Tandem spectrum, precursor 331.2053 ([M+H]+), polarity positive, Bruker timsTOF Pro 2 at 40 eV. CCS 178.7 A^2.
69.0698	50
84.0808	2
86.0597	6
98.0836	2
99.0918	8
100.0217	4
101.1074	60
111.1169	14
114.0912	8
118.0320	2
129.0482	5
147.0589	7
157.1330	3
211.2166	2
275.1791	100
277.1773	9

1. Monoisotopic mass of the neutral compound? 330.1977
2. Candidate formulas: C16H30N2O3S (+0.9 ppm), C19H26F4 (+2.9 ppm), C14H29F3N2OS (+8.3 ppm); 21 CHNOPSFCl formulas within 10 ppm
3. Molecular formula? C16H30N2O3S
4. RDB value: 3
5. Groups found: amide, sulfonamide
6. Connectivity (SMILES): CCC(=O)N1CCCN(S(=O)(=O)CC2CCCC(C)C2)CC1
